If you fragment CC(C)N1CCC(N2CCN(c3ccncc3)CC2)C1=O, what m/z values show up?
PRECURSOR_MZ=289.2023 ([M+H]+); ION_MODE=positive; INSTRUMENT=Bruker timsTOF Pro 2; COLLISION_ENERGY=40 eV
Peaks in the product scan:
```
x=121.076 y=999 <C7H9N2+>
x=289.203 y=876 <C16H25N4O+>
x=190.134 y=593 <C11H16N3+>
x=93.058 y=356 <C6H7N+>
x=107.062 y=285 <C6H7N2+>
x=247.156 y=224 <C13H19N4O+>
x=108.068 y=223 <C6H8N2+>
x=94.066 y=161 <C6H8N+>
x=80.050 y=133 <C5H6N+>
x=72.081 y=123 <C4H10N+>
x=169.134 y=96 <C9H17N2O+>
x=162.103 y=82 <C9H12N3+>
x=161.095 y=60
x=135.092 y=55 <C8H11N2+>
x=195.150 y=54 <C11H19N2O+>
x=163.111 y=52
```
